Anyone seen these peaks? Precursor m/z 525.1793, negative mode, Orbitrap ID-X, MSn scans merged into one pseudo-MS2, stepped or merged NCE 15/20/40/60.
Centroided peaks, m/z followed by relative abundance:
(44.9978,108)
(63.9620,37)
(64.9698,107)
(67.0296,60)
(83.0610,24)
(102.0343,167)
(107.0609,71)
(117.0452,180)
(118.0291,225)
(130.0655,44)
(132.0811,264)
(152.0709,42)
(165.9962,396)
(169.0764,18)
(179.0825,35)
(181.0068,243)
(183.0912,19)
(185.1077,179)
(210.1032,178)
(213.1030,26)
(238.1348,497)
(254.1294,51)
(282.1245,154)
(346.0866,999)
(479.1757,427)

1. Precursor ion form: [M+HCOO]-
2. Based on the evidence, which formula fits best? C25H28N4O4S
3. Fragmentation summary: 181.0068 C7H5N2O2S-; 165.9962 C7H4NO2S-; 132.0811 C9H10N-; 118.0291 C7H4NO-; 102.0343 C7H4N-
4. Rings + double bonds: 14
5. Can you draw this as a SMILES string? CC(NC(=O)C1CCN(S(=O)(=O)c2ccc(C#N)cc2)CC1)C(=O)N1CCCc2ccccc21
6. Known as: 1-(4-CYANOBENZENESULFONYL)-N-[1-OXO-1-(1,2,3,4-TETRAHYDROQUINOLIN-1-YL)PROPAN-2-YL]PIPERIDINE-4-CARBOXAMIDE
